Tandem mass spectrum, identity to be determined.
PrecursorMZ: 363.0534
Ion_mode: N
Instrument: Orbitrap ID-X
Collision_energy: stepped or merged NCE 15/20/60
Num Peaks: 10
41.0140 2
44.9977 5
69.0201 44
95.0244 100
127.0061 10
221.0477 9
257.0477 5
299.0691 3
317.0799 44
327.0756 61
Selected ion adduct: [M+Cl]-. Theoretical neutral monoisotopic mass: 328.0839. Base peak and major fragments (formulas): 327.0756 C15H12ClN6O-; 69.0201 CHN4-. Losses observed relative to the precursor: ClH (hydrogen chloride) to 327.0756. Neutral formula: C15H13ClN6O. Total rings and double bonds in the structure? 12. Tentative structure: O=C(Nc1ccc(Cl)cn1)C(Cc1ccccc1)n1cnnn1.
